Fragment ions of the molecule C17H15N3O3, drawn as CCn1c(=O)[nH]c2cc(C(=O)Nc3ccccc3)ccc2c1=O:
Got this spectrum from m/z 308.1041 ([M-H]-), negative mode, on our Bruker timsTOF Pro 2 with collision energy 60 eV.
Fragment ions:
(75.025,1000) C6H3-
(90.035,60) C6H4N-
(115.030,157) C7H3N2-
(118.030,203) C7H4NO-
(160.027,66) C8H4N2O2-
(188.058,149) C10H8N2O2-
(189.070,39)
(194.060,296)
(237.064,28)
